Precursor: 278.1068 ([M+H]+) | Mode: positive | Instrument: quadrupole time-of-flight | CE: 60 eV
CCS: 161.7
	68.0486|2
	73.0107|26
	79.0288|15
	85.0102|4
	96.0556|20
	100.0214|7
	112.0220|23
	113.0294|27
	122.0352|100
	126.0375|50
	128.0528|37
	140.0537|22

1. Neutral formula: C12H15N5OS
2. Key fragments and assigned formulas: 140.0537 C7H10NS+, 128.0528 C6H10NS+, 126.0375 C6H8NS+, 122.0352 C5H4N3O+, 113.0294 C5H7NS+, 112.0220 C5H6NS+, 96.0556 C4H6N3+, 79.0288 C4H3N2+
3. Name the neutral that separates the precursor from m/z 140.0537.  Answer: C5H6N4O
4. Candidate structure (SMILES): Cc1cnc(C(C)CNC(=O)Nc2cccnn2)s1
